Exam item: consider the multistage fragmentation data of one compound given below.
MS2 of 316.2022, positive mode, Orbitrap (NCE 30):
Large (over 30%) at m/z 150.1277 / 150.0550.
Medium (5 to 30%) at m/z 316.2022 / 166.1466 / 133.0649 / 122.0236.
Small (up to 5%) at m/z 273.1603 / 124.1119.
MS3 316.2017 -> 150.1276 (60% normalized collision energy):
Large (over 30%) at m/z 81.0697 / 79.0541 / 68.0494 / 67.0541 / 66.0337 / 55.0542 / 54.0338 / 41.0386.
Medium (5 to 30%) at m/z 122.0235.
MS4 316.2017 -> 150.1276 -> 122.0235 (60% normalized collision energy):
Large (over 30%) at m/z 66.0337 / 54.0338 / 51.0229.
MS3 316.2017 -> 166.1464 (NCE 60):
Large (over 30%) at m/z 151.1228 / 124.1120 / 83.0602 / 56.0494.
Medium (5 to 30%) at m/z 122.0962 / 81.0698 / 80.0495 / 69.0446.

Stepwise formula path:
C18H26N3O2+ -(C8H10N2O2)-> C10H16N+
C18H26N3O2+ -(C8H8NO2)-> C10H18N2+
1. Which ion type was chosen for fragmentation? [M+H]+
2. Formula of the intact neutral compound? C18H25N3O2
3. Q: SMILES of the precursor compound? CCOc1ccc(C(=O)N2CC(N3CC4CCCC4C3)C2)cn1
